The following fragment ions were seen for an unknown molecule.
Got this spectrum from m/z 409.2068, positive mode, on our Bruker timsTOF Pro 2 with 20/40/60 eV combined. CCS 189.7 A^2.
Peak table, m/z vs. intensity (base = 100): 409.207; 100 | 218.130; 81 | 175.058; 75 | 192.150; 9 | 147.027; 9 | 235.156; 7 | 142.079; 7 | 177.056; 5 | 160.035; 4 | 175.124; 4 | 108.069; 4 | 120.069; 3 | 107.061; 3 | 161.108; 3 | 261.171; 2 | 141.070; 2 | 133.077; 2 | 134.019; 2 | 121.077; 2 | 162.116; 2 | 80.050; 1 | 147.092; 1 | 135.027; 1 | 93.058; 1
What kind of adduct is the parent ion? [M+H]+
Top-ranked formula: C23H28N4OS
Structure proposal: Cc1c(C(C)NC(=O)NCC2CCN(c3ccncc3)CC2)sc2ccccc12
